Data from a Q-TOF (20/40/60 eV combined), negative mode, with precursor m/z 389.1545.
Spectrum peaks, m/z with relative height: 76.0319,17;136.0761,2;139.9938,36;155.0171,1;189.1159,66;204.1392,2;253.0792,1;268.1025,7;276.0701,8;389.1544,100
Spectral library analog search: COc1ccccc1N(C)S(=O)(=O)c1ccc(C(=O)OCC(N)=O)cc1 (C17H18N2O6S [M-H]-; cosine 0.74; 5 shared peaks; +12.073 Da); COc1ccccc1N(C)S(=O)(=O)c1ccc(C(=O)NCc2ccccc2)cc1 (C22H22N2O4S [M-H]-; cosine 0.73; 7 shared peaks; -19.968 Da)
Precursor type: [M-H]-
State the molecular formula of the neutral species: C20H26N2O4S
How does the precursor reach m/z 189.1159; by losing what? C8H10NO3S
Structure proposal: CCC(C)(C)NC(=O)c1ccc(S(=O)(=O)N(C)c2ccccc2OC)cc1
